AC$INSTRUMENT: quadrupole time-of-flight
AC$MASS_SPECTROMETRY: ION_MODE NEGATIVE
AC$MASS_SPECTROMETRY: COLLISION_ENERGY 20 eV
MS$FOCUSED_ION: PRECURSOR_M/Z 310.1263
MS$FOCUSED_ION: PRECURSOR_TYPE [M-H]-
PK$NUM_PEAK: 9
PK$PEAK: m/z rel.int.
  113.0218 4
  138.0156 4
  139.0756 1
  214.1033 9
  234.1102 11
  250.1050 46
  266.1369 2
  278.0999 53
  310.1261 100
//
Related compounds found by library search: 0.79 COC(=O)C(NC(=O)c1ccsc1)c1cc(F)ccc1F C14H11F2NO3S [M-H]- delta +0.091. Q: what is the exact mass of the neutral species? 311.1333. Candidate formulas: C16H19F2NO3 (+0.9 ppm), C14H21F4NS (+1.6 ppm), C14H18F5NO (+8.7 ppm); 29 CHNOPSFCl formulas within 10 ppm. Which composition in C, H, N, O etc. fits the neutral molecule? C16H19F2NO3. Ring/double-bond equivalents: 7. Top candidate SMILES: Fc1cc(C(=O)NC2(C(=O)OC)CCC(C)CC2)ccc1F.
